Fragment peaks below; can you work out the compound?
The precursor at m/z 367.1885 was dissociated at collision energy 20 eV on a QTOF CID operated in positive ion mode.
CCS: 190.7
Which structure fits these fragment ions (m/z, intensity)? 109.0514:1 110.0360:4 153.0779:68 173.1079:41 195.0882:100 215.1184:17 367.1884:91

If [M+H]+ is correct, the neutral compound is 367.1885 - 1.0073 = 366.1812 Da.
59 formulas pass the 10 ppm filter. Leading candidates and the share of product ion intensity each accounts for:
C16H23FN6O3 -0.9 ppm, 100%
C19H22N6O2 +2.2 ppm, 100%
C14H23ClN10 +4.5 ppm, 100%
C18H26N2O6 +5.8 ppm, 100%
Explained-intensity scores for C19H22N6O2 and C14H23ClN10 are indistinguishable; the molecular formula is C19H22N6O2 (+2.2 ppm, RDBE 12).
Top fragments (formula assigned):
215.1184 C13H15N2O+, loss of C6H8N4O
195.0882 C8H11N4O2+, loss of C11H12N2
173.1079 C11H13N2+, loss of C8H10N4O2
153.0779 C6H9N4O+, loss of C13H14N2O
110.0360 C4H4N3O+, loss of C15H19N3O
Fragments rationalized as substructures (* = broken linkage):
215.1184 *OCC(*)c1c(C)nn(-c2ccccc2)c1C
195.0882 *C1COCCN1C(=O)c1ncn(C)n1
173.1079 *c1c(C)nn(-c2ccccc2)c1C
153.0779 *CCN(*)C(=O)c1ncn(C)n1
Spectrum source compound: Cc1nn(-c2ccccc2)c(C)c1C1COCCN1C(=O)c1ncn(C)n1, C19H22N6O2.
